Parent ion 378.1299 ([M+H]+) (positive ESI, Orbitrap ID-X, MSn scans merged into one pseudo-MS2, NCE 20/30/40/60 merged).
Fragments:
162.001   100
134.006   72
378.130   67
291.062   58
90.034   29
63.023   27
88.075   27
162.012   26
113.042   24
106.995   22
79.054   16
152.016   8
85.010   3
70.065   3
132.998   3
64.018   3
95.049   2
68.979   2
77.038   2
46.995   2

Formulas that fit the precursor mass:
C18H23N3O2S2 (-1.4 ppm), C13H23F4N3OS2 (+2.0 ppm), C13H23F3NO6P (+3.0 ppm), C19H24NO3PS (+3.1 ppm); 54 CHNOPSFCl formulas within 5 ppm
Which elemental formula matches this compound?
C18H23N3O2S2
Characteristic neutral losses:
C4H9NO (morpholine) to 291.062
What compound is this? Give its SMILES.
O=C(NCC1(N2CCOCC2)CCSCC1)c1ccc2ncsc2c1
